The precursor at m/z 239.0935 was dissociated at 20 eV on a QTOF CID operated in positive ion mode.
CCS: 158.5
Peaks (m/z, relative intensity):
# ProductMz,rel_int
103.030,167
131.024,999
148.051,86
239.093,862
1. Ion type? [M+H-CH3OH]+
2. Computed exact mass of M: 270.1117
3. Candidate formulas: C9H17F3N4S (-0.6 ppm), C14H14N4O2 (+2.8 ppm), C6H19ClN8S (-6.5 ppm), C9H14F4N4O (+7.6 ppm), C10H20ClFN2O3 (-8.2 ppm); 21 CHNOPSFCl formulas within 10 ppm
4. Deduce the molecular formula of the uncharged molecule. C14H14N4O2
5. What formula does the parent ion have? C13H11N4O+
6. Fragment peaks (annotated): 148.051 C7H6N3O+; 131.024 C7H3N2O+; 103.030 C6H3N2+
7. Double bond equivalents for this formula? 10
8. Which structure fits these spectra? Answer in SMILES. COC1(c2noc(-c3ccc(C#N)nc3)n2)CCCC1
9. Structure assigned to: 5-[3-(1-methoxycyclopentyl)-1,2,4-oxadiazol-5-yl]pyridine-2-carbonitrile
